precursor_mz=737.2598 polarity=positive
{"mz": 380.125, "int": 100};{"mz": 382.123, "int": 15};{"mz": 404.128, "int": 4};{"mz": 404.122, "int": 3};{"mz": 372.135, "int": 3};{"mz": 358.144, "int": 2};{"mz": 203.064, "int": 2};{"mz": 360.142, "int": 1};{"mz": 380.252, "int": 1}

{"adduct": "[2M+Na]+", "neutral_mass": "357.1356", "formula": "C18H20ClN5O", "instrument": "Bruker timsTOF Pro 2", "collision_energy": "40 eV", "ccs": "244.4"}
